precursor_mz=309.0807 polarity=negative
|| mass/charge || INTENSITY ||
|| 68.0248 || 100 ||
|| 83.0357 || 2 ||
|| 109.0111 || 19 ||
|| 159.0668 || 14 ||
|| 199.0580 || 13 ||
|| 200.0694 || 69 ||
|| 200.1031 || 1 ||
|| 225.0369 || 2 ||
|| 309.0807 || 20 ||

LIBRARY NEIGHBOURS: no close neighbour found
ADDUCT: [M-H]-
CANDIDATE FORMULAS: C8H18N6O3S2 (-0.7 ppm), C10H16ClF5N2O (+2.7 ppm), C16H14N4OS (-2.8 ppm), C9H19N4O4PS (+4.9 ppm); 30 CHNOPSFCl formulas within 5 ppm
FORMULA: C16H14N4OS
SMILES: n1(NC(=O)C(Sc2ccccc2)c2ccccc2)cnnc1
INSTRUMENT: Orbitrap ID-X
COLLISION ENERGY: NCE 30
